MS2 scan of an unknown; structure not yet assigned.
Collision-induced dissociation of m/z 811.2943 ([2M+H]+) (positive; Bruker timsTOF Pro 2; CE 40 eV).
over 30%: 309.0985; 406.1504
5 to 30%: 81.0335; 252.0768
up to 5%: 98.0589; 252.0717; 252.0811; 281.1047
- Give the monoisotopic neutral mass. 405.1437
- Give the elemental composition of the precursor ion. C42H39N10O8+
- Fragment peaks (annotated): 406.1504 C21H20N5O4+; 309.0985 C16H13N4O3+; 252.0768 C14H10N3O2+; 98.0589 C5H8NO+; 81.0335 C5H5O+
- formula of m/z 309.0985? C16H13N4O3+
- Deduce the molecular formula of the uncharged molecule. C21H19N5O4
- Calculate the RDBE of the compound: 15
- Substructure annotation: amide; benzene ring; pyridine; furan; imidazole
- Candidate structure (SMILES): Cn1c(=O)[nH]c2ncc(-c3cccc(C(=O)NCC(=O)NCc4ccco4)c3)cc21
